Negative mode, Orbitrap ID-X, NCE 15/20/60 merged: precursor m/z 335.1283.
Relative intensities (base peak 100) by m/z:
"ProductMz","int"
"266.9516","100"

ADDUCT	[M+Cl]-
CANDIDATE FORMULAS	C16H20N4O2 (+0.9 ppm), C9H20N10S (-1.4 ppm), C13H21FN4O3 (-2.9 ppm); 12 CHNOPSFCl formulas within 5 ppm
FORMULA	C16H20N4O2
